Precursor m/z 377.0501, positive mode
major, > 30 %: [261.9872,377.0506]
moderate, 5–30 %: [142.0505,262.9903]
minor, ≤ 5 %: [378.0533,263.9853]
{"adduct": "[M+H]+", "formula": "C17H17BrN2O3", "fragments": "261.9872 C12H9BrNO+; 142.0505 C6H8NO3+", "rdbe": "10", "smiles": "Cn1c(C(=O)N2CCC(C(=O)O)C2)ccc1-c1cccc(Br)c1", "name": "1-[5-(3-bromophenyl)-1-methyl-1H-pyrrole-2-carbonyl]pyrrolidine-3-carboxylic acid", "instrument": "Bruker timsTOF Pro 2", "collision_energy": "20 eV", "ccs": "183.6"}
